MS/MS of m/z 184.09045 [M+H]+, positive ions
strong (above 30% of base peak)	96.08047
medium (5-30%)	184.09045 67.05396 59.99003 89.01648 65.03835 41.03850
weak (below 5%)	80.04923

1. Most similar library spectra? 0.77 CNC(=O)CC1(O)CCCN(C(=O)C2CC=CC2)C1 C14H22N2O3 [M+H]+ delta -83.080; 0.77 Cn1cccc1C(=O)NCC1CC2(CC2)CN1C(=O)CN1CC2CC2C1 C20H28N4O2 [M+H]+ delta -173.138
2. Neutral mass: 183.0830
3. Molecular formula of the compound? C8H13N3S
4. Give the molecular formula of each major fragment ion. 96.08047 C6H10N+; 89.01648 C2H5N2S+; 67.05396 C5H7+; 65.03835 C5H5+; 59.99003 CH2NS+; 41.03850 C3H5+
5. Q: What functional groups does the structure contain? tertiary amine; alkyne
6. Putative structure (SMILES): C#CC(C)(C)N1CNC(=S)NC1
7. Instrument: Orbitrap ID-X
8. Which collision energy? NCE 15/20/60 merged
